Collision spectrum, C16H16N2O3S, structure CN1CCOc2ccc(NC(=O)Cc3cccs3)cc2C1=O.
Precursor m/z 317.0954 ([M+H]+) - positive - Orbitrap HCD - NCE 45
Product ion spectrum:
mz = { 58.0650, 65.0385, 97.0105, 99.0262, 108.0443, 134.0599, 152.0342, 160.0393, 191.0814, 193.0972, 219.0766, 317.0956 };
intensity = { 27, 13, 62, 100, 47, 14, 8, 8, 39, 29, 48, 8 };
